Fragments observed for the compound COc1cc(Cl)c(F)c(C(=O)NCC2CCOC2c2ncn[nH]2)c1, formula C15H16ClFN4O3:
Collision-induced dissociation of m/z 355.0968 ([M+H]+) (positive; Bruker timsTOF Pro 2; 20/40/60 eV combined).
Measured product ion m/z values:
(78.034 9) = C5H4N+
(83.049 11) = C5H7O+
(95.030 21) = C6H4F+
(95.061 8)
(96.037 11) = C6H5F+
(110.072 8) = C5H8N3+
(122.072 82)
(124.088 12)
(134.072 17)
(140.083 70)
(152.083 51)
(159.001 22) = C7H5ClFO+
(186.996 100) = C8H5ClFO2+
(355.098 100) = C15H17ClFN4O3+
